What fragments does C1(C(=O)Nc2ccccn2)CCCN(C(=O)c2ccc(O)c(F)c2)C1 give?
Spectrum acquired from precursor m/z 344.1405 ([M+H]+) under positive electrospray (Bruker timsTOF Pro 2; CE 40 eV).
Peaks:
strong (>30%): 139.020 [C7H4FO2+]
medium (5-30%): 84.081 [C5H10N+] 95.061 [C5H7N2+] 112.076 [C6H10NO+]
weak (<5%): 111.024 [C6H4FO+] 222.093 [C12H13FNO2+]
CCS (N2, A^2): 179.6
